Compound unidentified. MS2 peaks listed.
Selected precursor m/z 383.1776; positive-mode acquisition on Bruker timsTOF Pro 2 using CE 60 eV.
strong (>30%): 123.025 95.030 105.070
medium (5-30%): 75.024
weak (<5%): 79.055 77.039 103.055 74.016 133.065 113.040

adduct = [M+H]+
fragments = 123.025 C7H4FO+, 105.070 C8H9+, 95.030 C6H4F+
formula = C22H23FN2O3
groups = amide, benzene ring, piperidine, aryl fluoride
smiles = O=C(NCc1ccc2c(c1)COC2)C1CCCN(C(=O)c2ccc(F)cc2)C1
